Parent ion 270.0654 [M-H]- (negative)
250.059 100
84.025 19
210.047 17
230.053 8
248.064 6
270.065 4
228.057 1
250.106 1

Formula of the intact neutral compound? C12H9F4N3
Fragmentation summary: 250.059 C12H7F3N3-; 230.053 C12H6F2N3-; 210.047 C12H5FN3-; 84.025 C4H3FN-
Observed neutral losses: FH (hydrogen fluoride) to 250.059
What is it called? 6-fluoro-N-[(1R,2R)-2-(trifluoromethyl)cyclopropyl]quinazolin-4-amine
Structure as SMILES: Fc1ccc2ncnc(NC3CC3C(F)(F)F)c2c1
Instrument: Orbitrap ID-X
Which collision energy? NCE 20%
